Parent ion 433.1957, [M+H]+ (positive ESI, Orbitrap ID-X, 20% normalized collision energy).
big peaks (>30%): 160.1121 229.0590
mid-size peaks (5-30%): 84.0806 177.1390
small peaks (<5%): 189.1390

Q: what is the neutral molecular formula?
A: C21H23F3N6O
Q: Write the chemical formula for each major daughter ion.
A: 177.1390 C11H17N2+; 160.1121 C11H14N+; 84.0806 C5H10N+
Q: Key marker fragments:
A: 84.0806 = tetrahydropyridinium (piperidine type)
Q: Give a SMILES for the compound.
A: COc1ccc(-n2nnnc2C(F)(F)F)cc1CNC1CCCNC1c1ccccc1
Q: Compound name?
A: Vofopitant
